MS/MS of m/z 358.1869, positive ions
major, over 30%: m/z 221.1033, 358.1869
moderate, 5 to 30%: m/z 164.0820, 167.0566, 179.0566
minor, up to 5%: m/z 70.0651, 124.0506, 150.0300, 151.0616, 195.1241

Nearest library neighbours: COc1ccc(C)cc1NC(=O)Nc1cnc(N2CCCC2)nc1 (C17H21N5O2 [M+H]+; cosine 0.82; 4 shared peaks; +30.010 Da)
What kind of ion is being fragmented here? [M+H]+
Neutral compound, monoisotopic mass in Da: 357.1801
Formulas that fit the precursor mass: C14H27F3N3O2P (+0.9 ppm), C13H24ClN9O (+1.1 ppm), C18H23N5O3 (-1.3 ppm), C13H32ClN5S2 (+2.4 ppm), C15H24FN5O4 (-4.5 ppm); 23 CHNOPSFCl formulas within 5 ppm
Which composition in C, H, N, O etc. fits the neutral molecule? C18H23N5O3
Which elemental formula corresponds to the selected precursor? C18H24N5O3+
Q: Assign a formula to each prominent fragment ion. 221.1033 C10H13N4O2+; 179.0566 C7H7N4O2+; 167.0566 C6H7N4O2+
Tentative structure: c1(C)cc(OC)ccc1NC(=O)Nc1cnc(OC)nc1N1CCCC1
Instrument: Orbitrap ID-X
Collision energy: stepped or merged NCE 20/30/45/60
